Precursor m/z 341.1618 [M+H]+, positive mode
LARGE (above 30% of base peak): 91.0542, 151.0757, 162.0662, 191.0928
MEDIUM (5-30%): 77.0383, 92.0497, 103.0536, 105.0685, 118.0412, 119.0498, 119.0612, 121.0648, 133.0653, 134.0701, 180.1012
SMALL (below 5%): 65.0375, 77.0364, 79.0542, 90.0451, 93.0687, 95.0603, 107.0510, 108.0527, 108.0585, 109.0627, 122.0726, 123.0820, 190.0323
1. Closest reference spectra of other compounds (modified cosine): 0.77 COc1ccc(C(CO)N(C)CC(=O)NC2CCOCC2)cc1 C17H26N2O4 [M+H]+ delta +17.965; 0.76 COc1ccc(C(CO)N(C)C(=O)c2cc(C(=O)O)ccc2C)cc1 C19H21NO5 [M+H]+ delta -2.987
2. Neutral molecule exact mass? 340.1535
3. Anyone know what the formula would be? C18H20N4O3
4. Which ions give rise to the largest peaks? 191.0928 C9H11N4O+; 162.0662 C8H8N3O+; 151.0757 C9H11O2+; 134.0701 C7H8N3+; 121.0648 C8H9O+; 119.0498 C8H7O+; 92.0497 C6H6N+; 91.0542 C7H7+
5. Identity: 2-(2-methoxyphenyl)-2-({[3-(4-methylpyridin-2-yl)-1,2,4-oxadiazol-5-yl]methyl}amino)ethan-1-ol
6. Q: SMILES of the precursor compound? c1(-c2noc(CNC(CO)c3ccccc3OC)n2)cc(C)ccn1
7. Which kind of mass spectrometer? Bruker timsTOF Pro 2
8. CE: stepped 20/40/60 eV
9. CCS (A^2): 181.9
